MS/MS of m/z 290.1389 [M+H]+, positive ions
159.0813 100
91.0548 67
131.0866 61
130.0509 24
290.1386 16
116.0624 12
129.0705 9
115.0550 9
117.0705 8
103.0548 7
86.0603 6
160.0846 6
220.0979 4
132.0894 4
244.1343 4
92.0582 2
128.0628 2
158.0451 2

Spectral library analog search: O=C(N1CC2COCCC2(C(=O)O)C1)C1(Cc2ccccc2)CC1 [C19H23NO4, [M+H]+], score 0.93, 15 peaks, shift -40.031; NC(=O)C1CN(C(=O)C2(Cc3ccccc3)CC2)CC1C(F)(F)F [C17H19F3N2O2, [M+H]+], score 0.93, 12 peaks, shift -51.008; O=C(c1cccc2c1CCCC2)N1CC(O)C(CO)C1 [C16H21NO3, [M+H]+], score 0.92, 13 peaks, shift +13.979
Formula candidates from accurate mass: C7H21FN5O4P (+0.4 ppm), C16H19NO4 (+0.7 ppm), C6H21Cl2N9 (+6.7 ppm); 21 CHNOPSFCl formulas within 10 ppm
Based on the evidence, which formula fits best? C16H19NO4
Diagnostic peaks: 91.0548 = benzyl/tropylium
Please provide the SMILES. c1cccc(CC2(C(=O)N3CCOC(C(=O)O)C3)CC2)c1
MS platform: Bruker timsTOF Pro 2
CE: 20/40/60 eV combined
Collision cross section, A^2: 160.4
